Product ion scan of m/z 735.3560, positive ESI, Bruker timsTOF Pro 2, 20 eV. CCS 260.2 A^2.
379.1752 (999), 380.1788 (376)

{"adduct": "[2M+Na]+", "neutral_mass": "356.1848", "formula": "C19H24N4O3", "fragments": "379.1752 C19H24N4NaO3+"}
